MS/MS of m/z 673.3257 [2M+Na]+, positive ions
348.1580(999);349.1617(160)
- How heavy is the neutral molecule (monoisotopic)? 325.1678
- Which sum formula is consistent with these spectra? C20H23NO3
- Annotate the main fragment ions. 348.1580 C20H23NNaO3+
- Instrument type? Bruker timsTOF Pro 2
- CE: 40 eV
- CCS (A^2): 253.8
